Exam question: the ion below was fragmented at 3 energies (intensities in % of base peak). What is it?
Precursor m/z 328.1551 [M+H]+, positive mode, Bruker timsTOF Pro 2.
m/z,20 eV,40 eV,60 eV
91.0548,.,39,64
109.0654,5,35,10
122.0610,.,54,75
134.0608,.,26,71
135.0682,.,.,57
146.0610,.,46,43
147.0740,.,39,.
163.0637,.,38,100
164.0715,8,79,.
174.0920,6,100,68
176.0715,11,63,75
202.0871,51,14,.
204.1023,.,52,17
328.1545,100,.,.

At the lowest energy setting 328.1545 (C19H22NO4+) is the base peak; at the highest, 163.0637 (C9H9NO2+) is.
1. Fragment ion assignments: 204.1023 C12H14NO2+; 202.0871 C12H12NO2+; 176.0715 C10H10NO2+; 174.0920 C11H12NO+; 164.0715 C9H10NO2+; 163.0637 C9H9NO2+; 146.0610 C9H8NO+; 135.0682 C8H9NO+
2. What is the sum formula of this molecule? C19H21NO4
3. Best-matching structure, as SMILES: Cc1ccccc1OCC(O)COc1ccc2c(c1)CCC(=O)N2
